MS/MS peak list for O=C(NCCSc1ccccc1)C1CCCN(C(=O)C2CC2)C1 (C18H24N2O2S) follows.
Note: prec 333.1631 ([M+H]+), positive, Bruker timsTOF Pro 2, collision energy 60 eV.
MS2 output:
82.065 <20>(C5H8N+)  84.081 <999>(C5H10N+)  91.054 <31>  103.055 <34>  104.062 <25>  109.011 <691>(C6H5S+)  112.077 <494>(C6H10NO+)  135.027 <176>(C8H7S+)  137.043 <219>(C8H9S+)  138.092 <30>(C8H12NO+)
Ion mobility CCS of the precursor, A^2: 178.8
